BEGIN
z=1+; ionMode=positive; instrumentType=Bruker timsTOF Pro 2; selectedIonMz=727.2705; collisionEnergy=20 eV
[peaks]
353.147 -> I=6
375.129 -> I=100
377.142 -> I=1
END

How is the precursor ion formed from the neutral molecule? [2M+Na]+
Which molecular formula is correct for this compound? C18H19F3N2O2
RDBE: 9
